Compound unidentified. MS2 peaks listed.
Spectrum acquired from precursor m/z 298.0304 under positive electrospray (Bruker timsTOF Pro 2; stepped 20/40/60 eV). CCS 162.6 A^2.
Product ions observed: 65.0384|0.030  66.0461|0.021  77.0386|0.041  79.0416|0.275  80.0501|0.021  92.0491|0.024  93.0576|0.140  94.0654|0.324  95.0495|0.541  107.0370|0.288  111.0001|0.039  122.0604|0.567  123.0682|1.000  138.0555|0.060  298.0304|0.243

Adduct [M+H]+ -> M = 298.0304 - 1.0073 = 297.0231 Da
Considering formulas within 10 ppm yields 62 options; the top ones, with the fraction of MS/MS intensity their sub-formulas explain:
C8H9F2N3O5S +0.1 ppm, 100%
C11H6ClF2N5O +0.8 ppm, 100%
C13H12ClNO3S +1.6 ppm, 100%
C11H11N3O3S2 -3.6 ppm, 100%
C13H12ClNO3S and C11H11N3O3S2 explain the fragments about equally well. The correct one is C13H12ClNO3S (+1.6 ppm, RDBE 8).
Product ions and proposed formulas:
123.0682 C7H9NO+, loss of C6H4ClO2S
122.0604 C7H8NO+, loss of C6H5ClO2S
107.0370 C6H5NO+, loss of C7H8ClO2S
95.0495 C6H7O+, loss of C7H6ClNO2S
94.0654 C6H8N+, loss of C7H5ClO3S
93.0576 C6H7N+, loss of C7H6ClO3S
79.0416 C5H5N+, loss of C8H8ClO3S
Fragments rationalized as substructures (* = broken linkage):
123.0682 *Nc1cccc(OC)c1
122.0604 *Nc1cccc(OC)c1
107.0370 *Nc1cccc(O*)c1
95.0495 *Oc1cccc(*)c1
Confirmed: COc1cccc(NS(=O)(=O)c2cccc(Cl)c2)c1 (C13H12ClNO3S).
